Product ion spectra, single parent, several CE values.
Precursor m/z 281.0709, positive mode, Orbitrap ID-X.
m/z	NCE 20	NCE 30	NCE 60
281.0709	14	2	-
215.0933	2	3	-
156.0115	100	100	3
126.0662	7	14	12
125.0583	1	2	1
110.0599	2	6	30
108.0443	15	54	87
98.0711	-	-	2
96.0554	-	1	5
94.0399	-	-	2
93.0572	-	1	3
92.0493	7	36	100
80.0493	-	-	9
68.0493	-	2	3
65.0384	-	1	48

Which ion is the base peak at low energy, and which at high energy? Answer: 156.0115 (C6H6NO2S+) and 92.0493 (C6H6N+), respectively.
Adduct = [M+H]+
Fragments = 156.0115 C6H6NO2S+; 126.0662 C5H8N3O+; 92.0493 C6H6N+
Formula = C11H12N4O3S
Name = Sulfalene
Smiles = COc1nccnc1NS(=O)(=O)c1ccc(N)cc1
